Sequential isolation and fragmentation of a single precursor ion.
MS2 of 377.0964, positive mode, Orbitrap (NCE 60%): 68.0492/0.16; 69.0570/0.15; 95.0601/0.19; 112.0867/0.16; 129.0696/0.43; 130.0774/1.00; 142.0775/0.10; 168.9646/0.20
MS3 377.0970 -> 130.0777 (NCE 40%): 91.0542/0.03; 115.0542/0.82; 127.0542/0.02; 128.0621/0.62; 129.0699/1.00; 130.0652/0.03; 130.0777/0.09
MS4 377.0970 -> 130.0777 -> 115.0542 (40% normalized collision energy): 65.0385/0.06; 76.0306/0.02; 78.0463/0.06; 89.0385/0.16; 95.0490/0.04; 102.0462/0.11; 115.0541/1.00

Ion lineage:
C17H22BrN4O+ -(C7H12BrN4O)-> C10H10+ -(CH3)-> C9H7+
What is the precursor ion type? [M+H]+. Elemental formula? C17H21BrN4O. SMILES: Cc1n[nH]c(C)c1NC(=O)CN1CCCC1c1cccc(Br)c1.
